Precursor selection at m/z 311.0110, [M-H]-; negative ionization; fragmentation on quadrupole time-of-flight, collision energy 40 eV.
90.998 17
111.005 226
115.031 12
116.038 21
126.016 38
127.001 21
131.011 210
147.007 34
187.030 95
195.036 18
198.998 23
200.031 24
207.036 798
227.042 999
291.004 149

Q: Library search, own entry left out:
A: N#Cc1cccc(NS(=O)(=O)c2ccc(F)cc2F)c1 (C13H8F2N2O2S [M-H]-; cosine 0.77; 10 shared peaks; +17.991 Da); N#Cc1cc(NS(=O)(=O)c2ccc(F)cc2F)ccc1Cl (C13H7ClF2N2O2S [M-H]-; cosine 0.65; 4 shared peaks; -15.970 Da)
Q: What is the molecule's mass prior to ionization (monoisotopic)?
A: 312.0180
Q: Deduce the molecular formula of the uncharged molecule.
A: C13H7F3N2O2S
Q: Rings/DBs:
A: 10
Q: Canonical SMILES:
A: N#Cc1cccc(NS(=O)(=O)c2c(F)cc(F)cc2F)c1
